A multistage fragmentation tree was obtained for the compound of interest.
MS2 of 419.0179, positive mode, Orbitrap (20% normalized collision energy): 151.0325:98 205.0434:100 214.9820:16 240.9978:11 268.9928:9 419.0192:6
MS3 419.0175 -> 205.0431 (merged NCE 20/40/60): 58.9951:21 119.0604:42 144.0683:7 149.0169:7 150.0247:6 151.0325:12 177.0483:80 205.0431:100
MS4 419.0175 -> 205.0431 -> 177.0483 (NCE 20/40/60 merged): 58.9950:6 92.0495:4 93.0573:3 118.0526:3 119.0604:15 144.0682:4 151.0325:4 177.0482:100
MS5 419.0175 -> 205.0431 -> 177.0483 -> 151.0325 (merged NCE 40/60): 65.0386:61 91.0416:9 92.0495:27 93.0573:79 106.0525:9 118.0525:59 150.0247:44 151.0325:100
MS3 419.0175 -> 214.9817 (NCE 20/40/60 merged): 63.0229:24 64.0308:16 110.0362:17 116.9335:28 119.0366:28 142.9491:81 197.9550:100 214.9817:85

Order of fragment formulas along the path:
C17H16BrN4O2S+ -(C7H7BrN2O)-> C10H9N2OS+ -(CO)-> C9H9N2S+ -(C2H2)-> C7H7N2S+
C17H16BrN4O2S+ -(C10H8N2OS)-> C7H8BrN2O+
Which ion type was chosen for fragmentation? [M+H]+. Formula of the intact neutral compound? C17H15BrN4O2S. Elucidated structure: CC(Sc1nc2ccccc2[nH]1)C(=O)NN=Cc1cc(Br)ccc1O. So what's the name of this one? KH7.
